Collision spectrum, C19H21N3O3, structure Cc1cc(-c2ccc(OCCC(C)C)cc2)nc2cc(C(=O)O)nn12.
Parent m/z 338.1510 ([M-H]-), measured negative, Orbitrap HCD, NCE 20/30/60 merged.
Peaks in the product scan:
- mid-size peaks (5 to 30%): 109.029; 142.040 [C8H4N3-]; 144.056 [C8H6N3-]; 158.036 [C8H4N3O-]; 280.145 [C17H18N3O-]
- big peaks (over 30%): 108.021; 132.056 [C7H6N3-]; 165.091; 172.051; 338.151 [C19H20N3O3-]
